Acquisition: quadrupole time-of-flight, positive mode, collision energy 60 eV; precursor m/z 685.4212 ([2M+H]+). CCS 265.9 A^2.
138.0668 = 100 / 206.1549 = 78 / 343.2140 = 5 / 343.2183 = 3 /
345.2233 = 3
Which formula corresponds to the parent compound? C19H26N4O2. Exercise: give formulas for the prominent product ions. 343.2140 C19H27N4O2+; 206.1549 C13H20NO+; 138.0668 C6H8N3O+. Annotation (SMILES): Cc1cc(NC(=O)N2CCC(CCc3ccc(O)cc3)CC2)n(C)n1.
